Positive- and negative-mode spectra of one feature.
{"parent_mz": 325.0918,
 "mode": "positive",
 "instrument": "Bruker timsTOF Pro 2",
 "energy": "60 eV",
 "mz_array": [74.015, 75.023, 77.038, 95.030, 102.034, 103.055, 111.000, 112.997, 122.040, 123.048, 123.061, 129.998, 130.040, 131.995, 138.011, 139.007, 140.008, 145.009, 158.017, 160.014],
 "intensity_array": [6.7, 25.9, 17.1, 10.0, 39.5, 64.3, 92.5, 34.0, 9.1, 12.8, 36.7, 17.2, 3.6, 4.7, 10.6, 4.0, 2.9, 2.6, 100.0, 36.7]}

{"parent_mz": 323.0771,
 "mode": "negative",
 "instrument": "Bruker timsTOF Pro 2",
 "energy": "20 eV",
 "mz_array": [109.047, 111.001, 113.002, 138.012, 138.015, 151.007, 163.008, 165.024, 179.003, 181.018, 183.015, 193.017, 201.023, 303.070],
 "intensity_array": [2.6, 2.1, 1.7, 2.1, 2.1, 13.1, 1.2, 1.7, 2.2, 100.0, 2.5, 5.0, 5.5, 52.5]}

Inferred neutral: 324.0845 from 325.0918 as [M+H]+; 324.0844 from 323.0771 as [M-H]-
{"formula": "C16H15ClF2N2O", "fragments": "from the [M+H]+ precursor, 158.017 C7H6ClFN+, 123.061 C8H8F+, 111.000 C6H4Cl+, 103.055 C8H7+, 102.034 C7H4N+", "smiles": "O=C(CNc1ccc(Cl)cc1F)NCCc1ccc(F)cc1", "name": "2-[(4-chloro-2-fluorophenyl)amino]-N-[2-(4-fluorophenyl)ethyl]acetamide"}
